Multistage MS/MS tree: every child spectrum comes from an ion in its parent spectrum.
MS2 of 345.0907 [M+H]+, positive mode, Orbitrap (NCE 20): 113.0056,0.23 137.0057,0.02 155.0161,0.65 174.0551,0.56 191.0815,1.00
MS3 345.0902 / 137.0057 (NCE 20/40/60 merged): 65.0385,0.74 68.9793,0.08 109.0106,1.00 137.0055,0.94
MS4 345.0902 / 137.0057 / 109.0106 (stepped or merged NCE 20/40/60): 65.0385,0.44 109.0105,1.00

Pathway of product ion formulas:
C17H17N2O4S+, minus C10H12N2O3 gives C7H5OS+, minus CO gives C6H5S+
- What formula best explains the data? C17H16N2O4S
- Proposed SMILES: O=C(O)CC(NC(=O)c1ccc2c(c1)CCC(=O)N2)c1cccs1
